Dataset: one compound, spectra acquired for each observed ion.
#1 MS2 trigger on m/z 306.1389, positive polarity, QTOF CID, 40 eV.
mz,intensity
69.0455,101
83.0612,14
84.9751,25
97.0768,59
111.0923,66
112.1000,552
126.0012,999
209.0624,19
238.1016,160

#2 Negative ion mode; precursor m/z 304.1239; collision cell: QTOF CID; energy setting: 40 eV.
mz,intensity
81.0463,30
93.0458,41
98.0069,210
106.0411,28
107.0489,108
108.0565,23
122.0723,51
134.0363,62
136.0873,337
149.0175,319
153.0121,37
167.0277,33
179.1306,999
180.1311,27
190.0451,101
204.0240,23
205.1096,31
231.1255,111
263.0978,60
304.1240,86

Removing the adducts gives 305.1316 from 306.1389 as [M+H]+; 305.1312 from 304.1239 as [M-H]-.
Empirical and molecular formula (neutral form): C14H19N5OS. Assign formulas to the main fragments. from the [M+H]+ precursor, 238.1016 C11H16N3OS+, 126.0012 C5H4NOS+, 112.1000 C6H12N2+, 111.0923 C6H11N2+, 69.0455 C3H5N2+. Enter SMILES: CCN1CCN(C(=O)c2csnc2C)CC1c1ncc[nH]1.
